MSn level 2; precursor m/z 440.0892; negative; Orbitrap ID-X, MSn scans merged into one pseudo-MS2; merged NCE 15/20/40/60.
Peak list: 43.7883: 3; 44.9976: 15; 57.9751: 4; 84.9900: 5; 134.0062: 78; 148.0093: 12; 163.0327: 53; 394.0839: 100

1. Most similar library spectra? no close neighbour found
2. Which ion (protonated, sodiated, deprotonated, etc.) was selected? [M+HCOO]-
3. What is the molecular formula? C18H16F3N3O2S
4. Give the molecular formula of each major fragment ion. 394.0839 C18H15F3N3O2S-, 84.9900 CF3O-
5. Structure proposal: CN(CC(=O)NCc1ccc(OC(F)(F)F)cc1)c1nc2ccccc2s1
